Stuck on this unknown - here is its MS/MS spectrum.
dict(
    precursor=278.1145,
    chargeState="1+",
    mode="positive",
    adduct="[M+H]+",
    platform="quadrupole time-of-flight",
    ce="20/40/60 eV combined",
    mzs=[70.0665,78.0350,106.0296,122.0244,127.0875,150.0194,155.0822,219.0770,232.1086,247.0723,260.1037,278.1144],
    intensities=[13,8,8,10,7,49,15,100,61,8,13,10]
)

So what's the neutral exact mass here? 277.1063
PRECURSOR_FORMULA: C13H16N3O4+
Which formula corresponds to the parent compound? C13H15N3O4
Structure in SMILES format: c1nc(C(=O)O)ccc1C(=O)N1CCCC1C(=O)NC
